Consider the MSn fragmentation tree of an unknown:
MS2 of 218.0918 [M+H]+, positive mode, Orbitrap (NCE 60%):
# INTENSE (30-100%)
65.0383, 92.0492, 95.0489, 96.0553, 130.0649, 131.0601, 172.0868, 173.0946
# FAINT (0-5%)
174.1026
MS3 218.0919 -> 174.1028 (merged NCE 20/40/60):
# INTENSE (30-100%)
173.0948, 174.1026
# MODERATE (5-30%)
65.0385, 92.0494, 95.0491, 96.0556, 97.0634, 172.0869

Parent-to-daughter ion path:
C11H12N3O2+ -(CO2)-> C10H12N3+
Q: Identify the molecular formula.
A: C11H11N3O2
Q: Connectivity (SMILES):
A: Cn1ccc(Nc2ccc(C(=O)O)cc2)n1
Q: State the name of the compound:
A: 4-[(1-methyl-1H-pyrazol-3-yl)amino]benzoic acid
